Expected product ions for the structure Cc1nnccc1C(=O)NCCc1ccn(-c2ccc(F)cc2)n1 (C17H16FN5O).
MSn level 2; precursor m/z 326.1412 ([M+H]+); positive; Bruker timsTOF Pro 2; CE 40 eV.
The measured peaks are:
|Peak|质荷比|相对强度|归属|
|---:|---:|---:|---:|
|1|65.039|63||
|2|93.044|82|C5H5N2+|
|3|95.061|112|C5H7N2+|
|4|109.045|53|C7H6F+|
|5|121.040|202|C6H5N2O+|
|6|123.055|105|C6H7N2O+|
|7|136.055|76||
|8|137.050|37||
|9|137.072|65||
|10|148.055|54||
|11|150.067|46|C7H8N3O+|
|12|162.072|75||
|13|174.059|34|C10H7FN2+|
|14|189.083|1000|C11H10FN2+|
|15|201.078|68|C10H9N4O+|
|16|232.087|45||
Collision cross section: 175.9
